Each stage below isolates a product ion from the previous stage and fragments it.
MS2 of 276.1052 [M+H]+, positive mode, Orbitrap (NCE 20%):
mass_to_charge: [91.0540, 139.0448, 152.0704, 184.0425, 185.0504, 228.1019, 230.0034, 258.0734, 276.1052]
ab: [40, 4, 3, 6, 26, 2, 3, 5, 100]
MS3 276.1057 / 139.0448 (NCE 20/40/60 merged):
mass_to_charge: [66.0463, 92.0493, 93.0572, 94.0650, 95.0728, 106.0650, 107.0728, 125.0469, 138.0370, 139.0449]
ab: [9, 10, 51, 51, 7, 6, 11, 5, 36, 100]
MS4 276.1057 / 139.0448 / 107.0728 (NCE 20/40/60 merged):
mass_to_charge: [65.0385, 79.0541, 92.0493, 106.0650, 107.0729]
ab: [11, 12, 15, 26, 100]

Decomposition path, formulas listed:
C15H18NO2S+, minus C8H9O2 gives C7H9NS+, minus S gives C7H9N+
Which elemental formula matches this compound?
C15H17NO2S
Resolved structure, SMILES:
COc1cc(C)nc(OC)c1SCc1ccccc1
